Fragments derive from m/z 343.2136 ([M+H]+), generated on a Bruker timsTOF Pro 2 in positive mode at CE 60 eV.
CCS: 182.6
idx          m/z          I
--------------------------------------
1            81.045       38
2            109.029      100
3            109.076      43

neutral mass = 342.2056
candidate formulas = C19H26N4O2 (+2.2 ppm), C14H32FN2O4P (-6.0 ppm), C16H30N4O2S (-7.7 ppm); 33 CHNOPSFCl formulas within 10 ppm
formula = C19H26N4O2
fragments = 109.076 C6H9N2+, 109.029 C6H5O2+, 81.045 C4H5N2+
groups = amide, secondary amine, piperidine, furan, imidazole
smiles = CCn1ccnc1CN(C(=O)c1ccoc1C)C1CC12CCNCC2
